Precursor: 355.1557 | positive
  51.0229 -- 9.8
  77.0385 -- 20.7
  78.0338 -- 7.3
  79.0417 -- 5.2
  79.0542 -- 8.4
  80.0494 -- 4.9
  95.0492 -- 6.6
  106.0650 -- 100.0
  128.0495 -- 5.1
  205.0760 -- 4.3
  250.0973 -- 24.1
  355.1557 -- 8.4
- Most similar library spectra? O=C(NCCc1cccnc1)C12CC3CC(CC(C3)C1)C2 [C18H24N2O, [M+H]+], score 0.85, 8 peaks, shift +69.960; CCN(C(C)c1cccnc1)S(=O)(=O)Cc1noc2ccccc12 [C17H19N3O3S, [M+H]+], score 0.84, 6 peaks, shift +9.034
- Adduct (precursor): [M+H]+
- Neutral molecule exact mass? 354.1481
- Formulas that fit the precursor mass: C14H20ClFN8 (+0.2 ppm), C22H18N4O (+1.0 ppm), C16H25F3O3S (+2.2 ppm); 36 CHNOPSFCl formulas within 5 ppm
- Best-fit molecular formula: C22H18N4O
- Elemental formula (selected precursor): C22H19N4O+
- DBE: 16
- Structure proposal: C(=O)(NCCc1ccncc1)c1cc(-c2ccccn2)nc2ccccc12
- What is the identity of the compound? 2-(pyridin-2-yl)-N-[2-(pyridin-4-yl)ethyl]quinoline-4-carboxamide
- MS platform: Orbitrap ID-X, MSn scans merged into one pseudo-MS2
- Collision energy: stepped or merged NCE 20/30/40/60
